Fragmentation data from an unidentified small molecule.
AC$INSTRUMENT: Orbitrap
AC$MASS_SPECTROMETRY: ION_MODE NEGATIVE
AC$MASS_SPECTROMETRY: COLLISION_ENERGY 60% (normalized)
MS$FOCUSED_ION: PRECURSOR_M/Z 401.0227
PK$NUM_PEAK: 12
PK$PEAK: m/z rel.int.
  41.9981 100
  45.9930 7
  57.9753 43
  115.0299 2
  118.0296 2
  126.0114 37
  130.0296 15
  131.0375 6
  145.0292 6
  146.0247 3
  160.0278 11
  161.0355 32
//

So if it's [M-H]-, the molecule itself is 401.0227 + 1.0073 = 402.0300 Da.
formula_candidates=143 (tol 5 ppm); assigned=C16H11ClN6O3S; error=-0.5 ppm; rdbe=14
Product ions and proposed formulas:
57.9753 CNS-, loss of C15H10ClN5O3
45.9930 NO2-, loss of C16H10ClN5OS
41.9981 CNO-, loss of C15H10ClN5O2S; cyanate
These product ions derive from NC(=S)n1[nH]c(-c2ccc([N+](=O)[O-])cc2)c(N=Nc2cccc(Cl)c2)c1=O, molecular formula C16H11ClN6O3S.
